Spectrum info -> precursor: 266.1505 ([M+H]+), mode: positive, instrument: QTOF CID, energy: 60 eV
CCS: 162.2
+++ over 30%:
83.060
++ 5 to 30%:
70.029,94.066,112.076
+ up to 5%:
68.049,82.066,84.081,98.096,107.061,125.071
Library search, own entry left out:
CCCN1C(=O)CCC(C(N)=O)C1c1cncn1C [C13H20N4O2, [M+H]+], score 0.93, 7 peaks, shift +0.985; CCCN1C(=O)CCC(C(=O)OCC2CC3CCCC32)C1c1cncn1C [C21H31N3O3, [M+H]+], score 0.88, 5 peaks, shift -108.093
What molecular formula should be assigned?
C13H19N3O3
Determine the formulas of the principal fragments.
112.076 C6H10NO+, 94.066 C6H8N+, 83.060 C4H7N2+
What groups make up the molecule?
carboxylic acid; lactam; imidazole
Structure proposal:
CCCN1C(=O)CCC(C(=O)O)C1c1cncn1C
